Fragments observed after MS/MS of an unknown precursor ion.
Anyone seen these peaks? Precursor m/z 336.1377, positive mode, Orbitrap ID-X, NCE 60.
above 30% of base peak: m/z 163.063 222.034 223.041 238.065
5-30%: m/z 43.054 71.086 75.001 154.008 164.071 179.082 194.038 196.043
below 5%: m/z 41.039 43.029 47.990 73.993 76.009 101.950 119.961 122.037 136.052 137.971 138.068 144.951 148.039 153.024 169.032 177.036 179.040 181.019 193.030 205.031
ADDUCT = [M+H]+
FORMULA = C16H21N3O3S
SMILES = CCC(CC)C(=O)Nc1nnc(-c2ccc(OC)c(OC)c2)s1
NAME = N-[5-(3,4-dimethoxyphenyl)-1,3,4-thiadiazol-2-yl]-2-ethylbutanamide
